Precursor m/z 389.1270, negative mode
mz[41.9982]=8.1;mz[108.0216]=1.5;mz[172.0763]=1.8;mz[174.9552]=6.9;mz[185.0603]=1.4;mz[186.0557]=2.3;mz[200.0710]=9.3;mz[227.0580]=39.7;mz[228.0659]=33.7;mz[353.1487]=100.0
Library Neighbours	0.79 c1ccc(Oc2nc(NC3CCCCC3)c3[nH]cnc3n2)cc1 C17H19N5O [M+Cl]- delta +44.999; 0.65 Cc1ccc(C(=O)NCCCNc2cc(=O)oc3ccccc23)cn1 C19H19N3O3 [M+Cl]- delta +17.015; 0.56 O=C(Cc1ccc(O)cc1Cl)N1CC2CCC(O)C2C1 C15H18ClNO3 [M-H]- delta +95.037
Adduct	[M+Cl]-
Candidate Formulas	C17H26ClF3O2 (+0.7 ppm), C20H22N2O4 (-1.0 ppm), C21H18N6 (-4.8 ppm); 31 CHNOPSFCl formulas within 5 ppm
Formula	C20H22N2O4
Precursor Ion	C20H22ClN2O4-
Diagnostic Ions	41.9982 = cyanate
Class	Benzenoids > Benzene and substituted derivatives > Biphenyls and derivatives
Smiles	NC(=O)c1cccc(-c2cc(OC(=O)NC3CCCCC3)ccc2O)c1
Instrument	Orbitrap ID-X, MSn scans merged into one pseudo-MS2
Collision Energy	NCE 15/20/40/60 merged
